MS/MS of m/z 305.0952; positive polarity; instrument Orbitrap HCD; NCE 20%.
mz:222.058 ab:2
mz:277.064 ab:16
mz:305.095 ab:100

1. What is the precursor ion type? [M+H]+
2. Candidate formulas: C15H16N2O3S (-0.8 ppm), C13H10F2N6O (-1.6 ppm), C10H16F4N2O2S (+3.5 ppm); 32 CHNOPSFCl formulas within 5 ppm
3. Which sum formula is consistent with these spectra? C15H16N2O3S
4. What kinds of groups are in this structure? ester; thioether; benzene ring; pyrimidine
5. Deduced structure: c1(C)cc(Oc2ccc(C(=O)OCC)cc2)nc(SC)n1
